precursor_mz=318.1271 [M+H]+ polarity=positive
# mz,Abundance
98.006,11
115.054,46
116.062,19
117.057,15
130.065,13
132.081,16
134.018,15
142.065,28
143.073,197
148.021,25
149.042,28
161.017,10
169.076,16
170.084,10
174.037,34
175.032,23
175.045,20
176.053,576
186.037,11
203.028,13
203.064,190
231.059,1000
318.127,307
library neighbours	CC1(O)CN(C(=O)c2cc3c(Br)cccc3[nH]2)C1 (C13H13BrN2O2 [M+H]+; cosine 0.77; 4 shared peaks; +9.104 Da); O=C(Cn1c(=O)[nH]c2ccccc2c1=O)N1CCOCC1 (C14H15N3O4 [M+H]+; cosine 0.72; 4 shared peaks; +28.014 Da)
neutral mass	317.1198
formula	C16H19N3O2S
fragments	231.059 C12H11N2OS+, 203.064 C11H11N2S+, 174.037 C10H8NS+
groups	amide, pyridine, morpholine, thiophene
smiles	c1c(C(=O)N2CCOCC2)c(N)nc2sc3c(c12)CCCC3
name	(2-amino-5,6,7,8-tetrahydro[1]benzothieno[2,3-b]pyridin-3-yl)(morpholin-4-yl)methanone
instrument	Orbitrap ID-X, MSn scans merged into one pseudo-MS2
collision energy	NCE 20/30/40/45/60 merged
